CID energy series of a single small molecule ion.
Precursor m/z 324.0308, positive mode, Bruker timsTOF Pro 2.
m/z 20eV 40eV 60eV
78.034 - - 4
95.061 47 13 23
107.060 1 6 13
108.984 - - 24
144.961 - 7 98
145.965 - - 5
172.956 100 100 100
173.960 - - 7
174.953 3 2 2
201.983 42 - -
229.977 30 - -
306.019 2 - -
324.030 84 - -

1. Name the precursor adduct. [M+H]+
2. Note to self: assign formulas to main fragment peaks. 229.977 C9H6Cl2NO2+, 201.983 C8H6Cl2NO+, 172.956 C7H3Cl2O+, 144.961 C6H3Cl2+, 108.984 C6H2Cl+, 107.060 C6H7N2+, 95.061 C5H7N2+
3. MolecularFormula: C14H11Cl2N3O2
4. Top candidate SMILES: O=C(CNC(=O)c1ccc(Cl)cc1Cl)Nc1cccnc1
